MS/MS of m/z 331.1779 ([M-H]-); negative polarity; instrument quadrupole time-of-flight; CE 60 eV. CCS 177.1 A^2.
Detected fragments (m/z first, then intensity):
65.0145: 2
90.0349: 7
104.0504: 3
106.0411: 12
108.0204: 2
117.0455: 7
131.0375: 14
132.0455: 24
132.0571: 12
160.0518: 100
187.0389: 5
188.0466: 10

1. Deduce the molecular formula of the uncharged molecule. C17H24N4O3
2. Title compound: 5-methyl-6-{2-[3-(2-methylpropyl)morpholin-4-yl]-2-oxoethyl}-4H,7H-pyrazolo[1,5-a]pyrimidin-7-one
3. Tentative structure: Cc1[nH]c2ccnn2c(=O)c1CC(=O)N1CCOCC1CC(C)C
